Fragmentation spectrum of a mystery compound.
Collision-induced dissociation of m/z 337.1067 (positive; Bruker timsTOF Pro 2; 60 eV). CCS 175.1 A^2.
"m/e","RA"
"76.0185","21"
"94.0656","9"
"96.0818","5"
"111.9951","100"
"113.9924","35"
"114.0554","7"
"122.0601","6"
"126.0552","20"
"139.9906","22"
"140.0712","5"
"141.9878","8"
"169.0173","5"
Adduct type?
[M+H]+
Formula:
C15H17ClN4O3
Structure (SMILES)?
CNC(=O)C1CC(=O)N(C2CN(C(=O)c3cncc(Cl)c3)C2)C1
